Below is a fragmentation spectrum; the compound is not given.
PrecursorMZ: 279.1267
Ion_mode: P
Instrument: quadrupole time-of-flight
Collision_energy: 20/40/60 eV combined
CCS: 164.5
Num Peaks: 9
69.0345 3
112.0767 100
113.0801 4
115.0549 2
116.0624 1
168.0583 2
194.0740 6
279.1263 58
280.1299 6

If [M+H]+ is correct, the neutral compound is 279.1267 - 1.0073 = 278.1194 Da.
Elemental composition C15H19ClN2O (+3.0 ppm, RDBE 7), picked from 22 formulas within 10 ppm.
My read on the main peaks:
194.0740 C11H13ClN+, loss of C4H7NO
112.0767 C6H10NO+, loss of C9H10ClN
69.0345 C4H5O+, loss of C11H15ClN2
The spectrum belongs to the C15H19ClN2O compound O=C(NCCN1CCc2c(Cl)cccc2C1)C1CC1.
